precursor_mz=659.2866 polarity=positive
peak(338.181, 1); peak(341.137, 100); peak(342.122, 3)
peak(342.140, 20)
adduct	[2M+Na]+
formula	C19H18N4O
fragments	341.137 C19H18N4NaO+
instrument	Bruker timsTOF Pro 2
collision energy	stepped 20/40/60 eV
ccs	268.7
